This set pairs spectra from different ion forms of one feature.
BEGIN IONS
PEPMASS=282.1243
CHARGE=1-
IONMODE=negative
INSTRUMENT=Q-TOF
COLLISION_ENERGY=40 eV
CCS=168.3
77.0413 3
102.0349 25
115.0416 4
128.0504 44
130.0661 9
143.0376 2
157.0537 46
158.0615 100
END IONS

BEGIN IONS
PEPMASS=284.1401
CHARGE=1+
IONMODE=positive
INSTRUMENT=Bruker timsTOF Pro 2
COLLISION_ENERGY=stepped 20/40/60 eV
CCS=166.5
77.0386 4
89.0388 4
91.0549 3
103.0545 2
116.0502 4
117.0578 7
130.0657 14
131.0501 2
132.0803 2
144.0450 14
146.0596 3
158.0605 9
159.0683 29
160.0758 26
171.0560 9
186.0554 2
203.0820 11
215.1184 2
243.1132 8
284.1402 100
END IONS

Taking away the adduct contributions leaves 283.1316 from 282.1243 as [M-H]-, 283.1328 from 284.1401 as [M+H]+.
formula: C16H17N3O2
fragments: from the [M-H]- precursor, 158.0615 C10H8NO-; 157.0537 C10H7NO-; 130.0661 C9H8N-; 128.0504 C9H6N-; 115.0416 C8H5N-
smiles: CCC(CC#N)NC(=O)c1cc(=O)c2ccccc2n1C
